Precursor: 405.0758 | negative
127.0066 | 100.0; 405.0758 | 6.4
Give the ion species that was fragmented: [M-H]-
Monoisotopic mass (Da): 406.0833
Suggest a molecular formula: C21H15ClN4O3
Formula, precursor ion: C21H14ClN4O3-
Putative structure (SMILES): COc1ccc(NC(=O)c2ccc(C#N)cc2)c(C(=O)Nc2ccc(Cl)cn2)c1
MS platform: Orbitrap ID-X, MSn scans merged into one pseudo-MS2
CE: stepped or merged NCE 20/30/40/60
